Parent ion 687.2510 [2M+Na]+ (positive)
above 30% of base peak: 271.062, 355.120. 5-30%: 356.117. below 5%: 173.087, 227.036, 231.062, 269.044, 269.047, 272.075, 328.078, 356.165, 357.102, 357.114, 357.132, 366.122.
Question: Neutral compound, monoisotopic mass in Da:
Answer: 332.1307
Question: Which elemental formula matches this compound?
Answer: C16H20N4O2S
Question: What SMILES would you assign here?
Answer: C1CCCOC1OCCSc1nnc2n(C)c3ccccc3n12
Question: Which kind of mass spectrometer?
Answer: Bruker timsTOF Pro 2
Question: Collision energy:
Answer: 60 eV
Question: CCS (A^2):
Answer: 247.9
